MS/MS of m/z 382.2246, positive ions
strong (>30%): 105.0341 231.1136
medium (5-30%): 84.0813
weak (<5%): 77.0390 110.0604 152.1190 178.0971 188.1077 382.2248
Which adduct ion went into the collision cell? [M+H]+. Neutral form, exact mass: 381.2165. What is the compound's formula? C21H27N5O2. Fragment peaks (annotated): 231.1136 C13H15N2O2+; 188.1077 C12H14NO+; 105.0341 C7H5O+; 84.0813 C5H10N+. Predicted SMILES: C(=O)(c1ccccc1)N1CCC(NC(=O)N2CCC(n3ccnc3)CC2)CC1. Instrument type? Bruker timsTOF Pro 2. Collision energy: 40 eV. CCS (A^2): 184.9.
